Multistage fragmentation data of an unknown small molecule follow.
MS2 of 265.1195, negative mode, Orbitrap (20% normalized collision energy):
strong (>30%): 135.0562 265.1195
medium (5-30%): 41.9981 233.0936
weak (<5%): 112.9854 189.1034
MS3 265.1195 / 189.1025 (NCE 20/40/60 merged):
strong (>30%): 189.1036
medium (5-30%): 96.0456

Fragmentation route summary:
C13H17N2O4-, minus C2H4O3 gives C11H13N2O-
Which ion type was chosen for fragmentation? [M-H]-
Which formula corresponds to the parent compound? C13H18N2O4
Canonical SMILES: COCC(C)(CC(=O)O)NC(=O)c1cccc(C)n1
